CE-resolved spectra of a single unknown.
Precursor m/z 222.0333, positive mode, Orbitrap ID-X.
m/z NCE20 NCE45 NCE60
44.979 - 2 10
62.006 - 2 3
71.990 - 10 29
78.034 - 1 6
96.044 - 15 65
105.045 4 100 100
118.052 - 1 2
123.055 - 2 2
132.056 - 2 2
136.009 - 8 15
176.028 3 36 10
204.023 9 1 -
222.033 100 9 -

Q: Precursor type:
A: [M+H]+
Q: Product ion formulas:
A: 176.028 C8H6N3S+
Q: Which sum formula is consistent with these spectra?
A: C9H7N3O2S
Q: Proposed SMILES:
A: O=C(O)c1csc(Nc2ccccn2)n1
